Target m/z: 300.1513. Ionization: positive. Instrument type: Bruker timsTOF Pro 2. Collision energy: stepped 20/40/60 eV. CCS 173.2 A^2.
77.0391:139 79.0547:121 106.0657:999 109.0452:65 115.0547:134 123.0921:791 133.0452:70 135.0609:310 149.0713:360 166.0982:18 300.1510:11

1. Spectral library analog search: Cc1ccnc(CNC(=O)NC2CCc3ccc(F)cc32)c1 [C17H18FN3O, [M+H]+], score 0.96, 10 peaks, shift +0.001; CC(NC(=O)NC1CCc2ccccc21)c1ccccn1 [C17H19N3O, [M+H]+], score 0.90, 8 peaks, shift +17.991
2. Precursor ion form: [M+H]+
3. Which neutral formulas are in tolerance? C17H18FN3O (+2.1 ppm), C10H26N3O3PS (+2.6 ppm), C15H23FNO2P (-3.4 ppm), C9H17N9O3 (-4.7 ppm); 25 CHNOPSFCl formulas within 10 ppm
4. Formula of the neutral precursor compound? C17H18FN3O
5. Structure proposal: Cc1ccc(CNC(=O)NC2CCc3ccc(F)cc32)nc1
6. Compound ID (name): 3-(6-fluoro-2,3-dihydro-1H-inden-1-yl)-1-[(5-methylpyridin-2-yl)methyl]urea
